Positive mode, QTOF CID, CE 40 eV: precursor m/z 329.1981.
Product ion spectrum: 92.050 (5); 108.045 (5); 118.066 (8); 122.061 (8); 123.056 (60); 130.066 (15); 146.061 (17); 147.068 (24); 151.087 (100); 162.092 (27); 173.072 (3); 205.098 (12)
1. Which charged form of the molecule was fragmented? [M+H]+
2. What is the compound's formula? C18H24N4O2
3. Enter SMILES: CCn1nc(C)c(C(=O)N2CCC(c3cccnc3OC)C2)c1C
4. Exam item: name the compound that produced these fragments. 3-[1-(1-ethyl-3,5-dimethyl-1H-pyrazole-4-carbonyl)pyrrolidin-3-yl]-2-methoxypyridine
